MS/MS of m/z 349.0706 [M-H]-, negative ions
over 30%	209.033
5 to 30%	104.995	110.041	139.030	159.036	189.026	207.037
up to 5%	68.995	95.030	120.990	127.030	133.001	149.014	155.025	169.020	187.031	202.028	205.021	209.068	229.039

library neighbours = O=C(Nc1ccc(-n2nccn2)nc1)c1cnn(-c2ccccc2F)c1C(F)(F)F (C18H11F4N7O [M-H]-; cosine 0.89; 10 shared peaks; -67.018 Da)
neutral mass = 350.0791
formula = C16H10F4N4O
smiles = O=C(Nc1ccncc1)c1cnn(-c2ccccc2F)c1C(F)(F)F
instrument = Orbitrap ID-X
collision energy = 60% (normalized)
